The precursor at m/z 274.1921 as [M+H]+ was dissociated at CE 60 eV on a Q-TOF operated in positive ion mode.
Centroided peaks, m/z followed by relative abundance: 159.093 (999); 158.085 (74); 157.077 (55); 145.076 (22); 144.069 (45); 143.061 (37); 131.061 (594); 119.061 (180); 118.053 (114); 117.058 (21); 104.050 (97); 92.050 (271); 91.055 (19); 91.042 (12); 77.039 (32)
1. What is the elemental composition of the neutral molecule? C16H23N3O
2. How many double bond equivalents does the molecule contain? 7
3. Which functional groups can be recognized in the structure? tertiary amine; benzene ring; morpholine; imidazole
4. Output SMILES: CC1CN(CCCc2nc3ccccc3[nH]2)CC(C)O1
